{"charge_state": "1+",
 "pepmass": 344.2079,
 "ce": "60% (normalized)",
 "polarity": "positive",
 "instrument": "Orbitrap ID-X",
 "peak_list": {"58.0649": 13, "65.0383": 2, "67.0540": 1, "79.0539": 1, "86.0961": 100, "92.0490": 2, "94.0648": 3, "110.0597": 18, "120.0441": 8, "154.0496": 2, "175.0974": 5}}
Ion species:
[M+H]+
Which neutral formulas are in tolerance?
C18H25N5O2 (-0.6 ppm), C9H27FN9O2P (-0.9 ppm), C15H29ClF3N3 (+1.2 ppm); 14 CHNOPSFCl formulas within 5 ppm
Give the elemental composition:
C18H25N5O2
Major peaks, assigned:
110.0597 C6H8NO+; 86.0961 C5H12N+; 58.0649 C3H8N+
Calculate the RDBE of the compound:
9
Inferred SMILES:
CCN(CC)CC12COCC1CN(C(=O)c1nnn3ccccc13)C2
